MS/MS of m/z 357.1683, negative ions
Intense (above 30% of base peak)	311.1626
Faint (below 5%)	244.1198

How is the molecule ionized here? [M+HCOO]-
What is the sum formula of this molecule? C16H20N6O
Give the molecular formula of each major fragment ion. 311.1626 C16H19N6O-
Neutral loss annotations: CH2O2 (formic acid from the adduct) to 311.1626
Functional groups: amide; pyrazole
Candidate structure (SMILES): Cc1nn(C)c(C)c1-c1cc(C(=O)NCCn2cccc2)[nH]n1
MS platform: Orbitrap ID-X
CE: NCE 20
